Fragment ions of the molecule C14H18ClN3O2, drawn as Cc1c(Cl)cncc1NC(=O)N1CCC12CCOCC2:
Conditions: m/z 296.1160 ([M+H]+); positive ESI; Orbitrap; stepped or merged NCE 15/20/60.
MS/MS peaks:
# MZ|Intensity
79.054|0.10
81.070|0.16
93.070|0.09
96.044|0.11
105.044|0.18
143.037|0.08
150.066|0.36
151.050|0.39
162.066|0.35
169.016|0.87
186.043|0.10
198.043|0.15
230.129|0.10
231.113|0.36
260.139|1.00
296.116|0.30
